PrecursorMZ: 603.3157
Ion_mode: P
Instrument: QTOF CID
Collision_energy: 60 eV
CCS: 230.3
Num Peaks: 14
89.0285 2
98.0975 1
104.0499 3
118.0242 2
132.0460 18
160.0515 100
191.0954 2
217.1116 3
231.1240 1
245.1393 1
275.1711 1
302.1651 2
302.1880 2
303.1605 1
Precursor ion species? [2M+H]+. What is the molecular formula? C15H19N5O2. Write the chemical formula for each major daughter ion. 160.0515 C8H6N3O+. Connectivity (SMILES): CCN1CCCN(C(=O)c2ccc3c(c2)nnn3C)CC1=O.
